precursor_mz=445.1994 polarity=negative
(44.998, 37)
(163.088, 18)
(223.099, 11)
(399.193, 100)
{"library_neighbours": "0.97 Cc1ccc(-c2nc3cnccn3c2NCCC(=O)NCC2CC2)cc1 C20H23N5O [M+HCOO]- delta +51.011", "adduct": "[M+HCOO]-", "formula": "C23H24N6O", "smiles": "Cc1ccc(-c2nc3cnccn3c2NCCC(=O)NC(C)c2ccccn2)cc1", "instrument": "Orbitrap ID-X", "collision_energy": "NCE 20"}
